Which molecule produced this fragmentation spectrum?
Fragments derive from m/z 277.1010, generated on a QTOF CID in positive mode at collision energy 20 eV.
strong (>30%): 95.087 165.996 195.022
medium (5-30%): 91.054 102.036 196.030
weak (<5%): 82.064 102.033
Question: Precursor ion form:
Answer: [M+H-H2O]+
Question: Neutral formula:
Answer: C14H18N2O3S
Question: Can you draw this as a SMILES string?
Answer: N#Cc1ccc(S(=O)(=O)NCC2CCCC(O)C2)cc1
